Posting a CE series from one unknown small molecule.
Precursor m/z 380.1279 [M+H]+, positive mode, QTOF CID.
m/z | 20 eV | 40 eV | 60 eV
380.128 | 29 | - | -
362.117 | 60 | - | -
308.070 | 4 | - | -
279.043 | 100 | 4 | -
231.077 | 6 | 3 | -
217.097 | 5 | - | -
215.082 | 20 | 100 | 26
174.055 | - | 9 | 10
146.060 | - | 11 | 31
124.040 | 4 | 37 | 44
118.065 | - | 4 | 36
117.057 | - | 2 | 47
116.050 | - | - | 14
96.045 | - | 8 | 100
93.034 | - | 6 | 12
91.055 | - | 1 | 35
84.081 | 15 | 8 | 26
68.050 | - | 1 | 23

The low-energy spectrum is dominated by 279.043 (C12H11N2O4S+), the high-energy spectrum by 96.045 (C5H6NO+).
{"fragments": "362.117 C17H20N3O4S+; 279.043 C12H11N2O4S+; 215.082 C12H11N2O2+; 124.040 C6H6NO2+; 96.045 C5H6NO+; 84.081 C5H10N+; 68.050 C4H6N+", "formula": "C17H21N3O5S", "smiles": "Cc1nc(C)c(C(=O)Nc2ccc(S(=O)(=O)N3CCCC(O)C3)cc2)o1"}
